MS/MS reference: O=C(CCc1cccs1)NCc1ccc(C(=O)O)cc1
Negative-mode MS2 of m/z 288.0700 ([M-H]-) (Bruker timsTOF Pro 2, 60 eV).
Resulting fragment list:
strong (>30%): 111.027
medium (5-30%): 82.030 109.011 96.004 120.047 82.996 111.985
weak (<5%): 154.033 152.016
CCS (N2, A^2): 175.4
